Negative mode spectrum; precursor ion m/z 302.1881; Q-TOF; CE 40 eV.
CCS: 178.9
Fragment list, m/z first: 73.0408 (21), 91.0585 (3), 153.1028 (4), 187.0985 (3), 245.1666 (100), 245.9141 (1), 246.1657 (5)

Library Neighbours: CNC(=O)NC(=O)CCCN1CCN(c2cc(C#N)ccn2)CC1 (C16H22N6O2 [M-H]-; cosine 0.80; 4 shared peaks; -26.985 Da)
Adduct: [M-H]-
Candidate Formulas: C14H26FN3O3 (-1.5 ppm), C17H25N3O2 (+2.3 ppm), C12H26ClN7 (+5.1 ppm); 10 CHNOPSFCl formulas within 10 ppm
Formula: C17H25N3O2
Precursor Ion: C17H24N3O2-
Fragments: 245.1666 C15H21N2O-; 187.0985 C12H13NO-; 153.1028 C8H13N2O-; 73.0408 C2H5N2O-
Rdbe: 7
Smiles: C(=O)(CNC(=O)NC)NCC1(Cc2ccccc2)CCCC1
